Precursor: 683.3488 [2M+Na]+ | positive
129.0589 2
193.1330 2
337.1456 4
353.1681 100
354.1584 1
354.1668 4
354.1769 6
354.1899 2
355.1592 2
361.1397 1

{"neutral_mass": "330.1804", "formula": "C16H22N6O2", "groups": "amide, tertiary amine, piperidine, pyrazole", "smiles": "NC(=O)c1cc(C2CCCN(Cc3nnc(C4CCC4)o3)C2)n[nH]1", "instrument": "Bruker timsTOF Pro 2", "collision_energy": "20/40/60 eV combined", "ccs": "259.2"}
